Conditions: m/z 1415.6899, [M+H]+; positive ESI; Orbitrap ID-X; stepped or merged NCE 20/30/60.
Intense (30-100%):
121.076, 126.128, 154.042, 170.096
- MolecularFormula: C72H95ClN14O14
- Give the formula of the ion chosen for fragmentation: C72H96ClN14O14+
- Based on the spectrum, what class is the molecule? Organic acids and derivatives > Carboxylic acids and derivatives > Amino acids, peptides, and analogues
- What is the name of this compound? Abarelix
- Enter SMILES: CC(=O)NC(Cc1ccc2ccccc2c1)C(=O)NC(Cc1ccc(Cl)cc1)C(=O)NC(Cc1cccnc1)C(=O)NC(CO)C(=O)N(C)C(Cc1ccc(O)cc1)C(=O)NC(CC(N)=O)C(=O)NC(CC(C)C)C(=O)NC(CCCCNC(C)C)C(=O)N1CCCC1C(=O)NC(C)C(N)=O
